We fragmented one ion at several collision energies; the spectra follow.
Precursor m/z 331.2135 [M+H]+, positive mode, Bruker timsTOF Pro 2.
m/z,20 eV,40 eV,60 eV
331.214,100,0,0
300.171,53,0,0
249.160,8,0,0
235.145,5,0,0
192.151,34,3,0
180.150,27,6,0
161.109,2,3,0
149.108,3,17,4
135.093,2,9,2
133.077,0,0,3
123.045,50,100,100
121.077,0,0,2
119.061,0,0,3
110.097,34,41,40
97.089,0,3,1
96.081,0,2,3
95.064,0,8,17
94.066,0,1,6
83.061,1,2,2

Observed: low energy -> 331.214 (C18H27N4O2+) base peak; high energy -> 123.045 (C7H7O2+) base peak.
Question: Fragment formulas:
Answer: 300.171 C17H22N3O2+; 192.151 C11H18N3+; 180.150 C10H18N3+; 149.108 C9H13N2+; 123.045 C7H7O2+; 110.097 C7H12N+
Question: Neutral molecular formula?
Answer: C18H26N4O2
Question: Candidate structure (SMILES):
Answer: Cc1coc(C)c1C(=O)NCC1CCCN(C)C1c1ccnn1C
